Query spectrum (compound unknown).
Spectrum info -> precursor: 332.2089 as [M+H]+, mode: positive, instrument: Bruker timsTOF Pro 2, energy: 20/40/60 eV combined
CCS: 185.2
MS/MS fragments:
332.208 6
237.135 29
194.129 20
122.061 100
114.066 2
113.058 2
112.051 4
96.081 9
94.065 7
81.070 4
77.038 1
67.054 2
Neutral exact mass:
331.2008
Which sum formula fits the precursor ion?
C17H26N5O2+
Which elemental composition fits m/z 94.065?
C6H8N+
Neutral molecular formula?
C17H25N5O2
Translate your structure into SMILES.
Cc1ccc(C(=O)NC2CCCCC2Cc2n[nH]c(=O)n2C)n1C
